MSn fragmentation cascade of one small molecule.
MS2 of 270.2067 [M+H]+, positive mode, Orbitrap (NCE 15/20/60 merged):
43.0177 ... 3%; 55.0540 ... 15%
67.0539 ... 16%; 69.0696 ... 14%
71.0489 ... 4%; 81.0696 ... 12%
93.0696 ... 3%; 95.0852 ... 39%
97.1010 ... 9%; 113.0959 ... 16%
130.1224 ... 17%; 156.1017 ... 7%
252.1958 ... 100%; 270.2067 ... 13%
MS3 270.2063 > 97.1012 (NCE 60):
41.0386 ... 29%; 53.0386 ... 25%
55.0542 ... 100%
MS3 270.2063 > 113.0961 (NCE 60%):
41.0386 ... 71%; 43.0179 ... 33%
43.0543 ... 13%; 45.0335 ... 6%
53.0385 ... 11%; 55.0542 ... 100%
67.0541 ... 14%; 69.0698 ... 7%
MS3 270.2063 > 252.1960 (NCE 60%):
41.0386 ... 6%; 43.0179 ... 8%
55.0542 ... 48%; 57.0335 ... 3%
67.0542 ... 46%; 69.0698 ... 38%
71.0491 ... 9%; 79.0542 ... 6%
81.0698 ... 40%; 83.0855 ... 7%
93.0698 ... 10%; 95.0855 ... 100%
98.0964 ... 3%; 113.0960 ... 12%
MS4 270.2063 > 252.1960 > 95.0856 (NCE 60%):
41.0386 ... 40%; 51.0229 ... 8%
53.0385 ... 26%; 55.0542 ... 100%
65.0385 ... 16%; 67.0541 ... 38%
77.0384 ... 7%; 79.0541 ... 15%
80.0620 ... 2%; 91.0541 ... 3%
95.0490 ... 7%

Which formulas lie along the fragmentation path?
C15H28NO3+ -(C8H15NO3)-> C7H13+
C15H28NO3+ -(C8H15NO2)-> C7H13O+
C15H28NO3+ -(H2O)-> C15H26NO2+ -(C8H15NO2)-> C7H11+
formula	C15H27NO3
smiles	CC(NC(=O)CC1(O)CCCCC1)C1CCOCC1
name	2-(1-hydroxycyclohexyl)-N-[1-(oxan-4-yl)ethyl]acetamide
